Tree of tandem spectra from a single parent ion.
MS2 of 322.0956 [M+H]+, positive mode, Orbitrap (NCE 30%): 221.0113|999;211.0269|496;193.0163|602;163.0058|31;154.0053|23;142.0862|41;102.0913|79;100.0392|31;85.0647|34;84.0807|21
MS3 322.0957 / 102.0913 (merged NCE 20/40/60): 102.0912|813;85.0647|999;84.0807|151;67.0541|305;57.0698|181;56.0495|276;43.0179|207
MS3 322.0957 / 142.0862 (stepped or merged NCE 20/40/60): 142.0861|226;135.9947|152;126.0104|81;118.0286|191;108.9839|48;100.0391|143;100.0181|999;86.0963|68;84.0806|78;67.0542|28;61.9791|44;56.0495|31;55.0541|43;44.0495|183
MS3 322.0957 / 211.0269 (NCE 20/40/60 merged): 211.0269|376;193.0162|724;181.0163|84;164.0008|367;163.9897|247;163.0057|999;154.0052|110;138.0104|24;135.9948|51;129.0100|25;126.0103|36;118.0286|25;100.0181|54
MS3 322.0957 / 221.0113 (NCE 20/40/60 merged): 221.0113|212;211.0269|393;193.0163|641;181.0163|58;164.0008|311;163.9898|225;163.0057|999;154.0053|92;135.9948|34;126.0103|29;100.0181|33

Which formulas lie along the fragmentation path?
C15H17ClN3O3+, minus C10H5ClN2O2 gives C5H12NO+
C15H17ClN3O3+, minus C8H5ClN2O gives C7H12NO2+
C15H17ClN3O3+, minus C5H11NO gives C10H6ClN2O2+
Q: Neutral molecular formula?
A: C15H16ClN3O3
Q: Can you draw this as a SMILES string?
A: O=C(Cn1cnc2cc(Cl)ccc2c1=O)NCC1CCCO1
